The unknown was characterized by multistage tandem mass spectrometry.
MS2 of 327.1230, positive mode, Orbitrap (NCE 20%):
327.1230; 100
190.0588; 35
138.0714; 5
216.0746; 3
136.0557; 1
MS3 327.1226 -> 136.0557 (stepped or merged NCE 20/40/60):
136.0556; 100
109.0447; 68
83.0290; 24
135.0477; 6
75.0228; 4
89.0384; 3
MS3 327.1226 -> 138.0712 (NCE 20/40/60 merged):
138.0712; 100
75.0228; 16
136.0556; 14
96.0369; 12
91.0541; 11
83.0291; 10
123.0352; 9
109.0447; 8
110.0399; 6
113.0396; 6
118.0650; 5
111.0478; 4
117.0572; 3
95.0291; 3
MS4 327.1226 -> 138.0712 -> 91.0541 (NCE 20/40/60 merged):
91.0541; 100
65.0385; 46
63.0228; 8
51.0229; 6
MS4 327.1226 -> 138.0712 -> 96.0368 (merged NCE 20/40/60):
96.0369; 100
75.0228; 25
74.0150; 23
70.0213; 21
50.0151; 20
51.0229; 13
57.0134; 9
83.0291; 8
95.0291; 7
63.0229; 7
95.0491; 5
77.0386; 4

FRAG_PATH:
C15H15F4N4+ -(C7H8F3N3)-> C8H7FN+
C15H15F4N4+ -(C7H6F3N3)-> C8H9FN+ -(CH2FN)-> C7H7+
C15H15F4N4+ -(C7H6F3N3)-> C8H9FN+ -(C2H4N)-> C6H5F+
ADDUCT: [M+H]+
FORMULA: C15H14F4N4
NAME: 2-[4-(4-fluorophenyl)piperazin-1-yl]-4-(trifluoromethyl)pyrimidine
SMILES: Fc1ccc(N2CCN(c3nccc(C(F)(F)F)n3)CC2)cc1
